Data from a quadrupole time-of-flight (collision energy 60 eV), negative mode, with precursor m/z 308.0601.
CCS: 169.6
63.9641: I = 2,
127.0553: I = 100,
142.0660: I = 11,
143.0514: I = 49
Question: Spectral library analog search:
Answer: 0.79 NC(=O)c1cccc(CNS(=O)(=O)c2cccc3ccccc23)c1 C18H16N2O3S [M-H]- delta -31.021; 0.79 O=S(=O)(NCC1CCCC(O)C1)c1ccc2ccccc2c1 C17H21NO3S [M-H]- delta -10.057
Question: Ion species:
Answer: [M-H]-
Question: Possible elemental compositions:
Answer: C8H14F3NO8 (+0.7 ppm), C14H15NO5S (+0.9 ppm), C10H17ClN3O4P (+9.2 ppm), C14H16ClN3OS (-9.3 ppm), C11H19NO5S2 (-10.0 ppm); 60 CHNOPSFCl formulas within 10 ppm
Question: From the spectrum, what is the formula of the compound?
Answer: C14H15NO5S
Question: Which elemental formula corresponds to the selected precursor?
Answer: C14H14NO5S-
Question: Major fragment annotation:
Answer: 127.0553 C10H7-
Question: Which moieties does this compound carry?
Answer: carboxylic acid, alcohol, sulfonamide, benzene ring
Question: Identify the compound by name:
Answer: 3-hydroxy-2-(naphthalene-2-sulfonamido)butanoic acid
Question: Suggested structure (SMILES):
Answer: CC(O)C(NS(=O)(=O)c1ccc2ccccc2c1)C(=O)O
